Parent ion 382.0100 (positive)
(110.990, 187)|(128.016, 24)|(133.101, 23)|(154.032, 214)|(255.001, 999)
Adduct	[M+H]+
Formula	C16H16BrNO3S
Fragments	255.001 C11H12BrO2+, 154.032 C7H8NOS+, 110.990 C5H3OS+
Groups	amide, benzene ring, thiophene, aryl bromide
Smiles	CC(NC(=O)c1cccs1)c1cc2c(cc1Br)OCCCO2
Instrument	Orbitrap ID-X
Collision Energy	20% (normalized)
